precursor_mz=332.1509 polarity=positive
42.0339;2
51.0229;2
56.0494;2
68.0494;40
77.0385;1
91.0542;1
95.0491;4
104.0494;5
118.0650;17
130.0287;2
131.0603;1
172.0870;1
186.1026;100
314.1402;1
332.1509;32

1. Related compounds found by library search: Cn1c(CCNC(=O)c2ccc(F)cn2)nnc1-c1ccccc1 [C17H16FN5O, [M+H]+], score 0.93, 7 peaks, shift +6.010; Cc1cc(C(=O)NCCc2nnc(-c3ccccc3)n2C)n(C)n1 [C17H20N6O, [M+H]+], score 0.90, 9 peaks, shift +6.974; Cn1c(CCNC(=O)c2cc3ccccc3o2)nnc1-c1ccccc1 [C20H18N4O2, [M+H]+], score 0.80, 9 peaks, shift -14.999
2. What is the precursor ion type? [M+H]+
3. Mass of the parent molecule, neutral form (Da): 331.1433
4. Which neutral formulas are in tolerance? C19H17N5O (+0.9 ppm), C9H26N5O4PS (-2.1 ppm), C14H17F4N5 (+4.9 ppm); 24 CHNOPSFCl formulas within 5 ppm
5. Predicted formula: C19H17N5O
6. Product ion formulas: 186.1026 C11H12N3+, 118.0650 C8H8N+, 104.0494 C7H6N+
7. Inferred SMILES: Cn1c(CCNC(=O)c2cccc(C#N)c2)nnc1-c1ccccc1
8. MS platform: Orbitrap ID-X, MSn scans merged into one pseudo-MS2
9. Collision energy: merged NCE 20/30/40/60
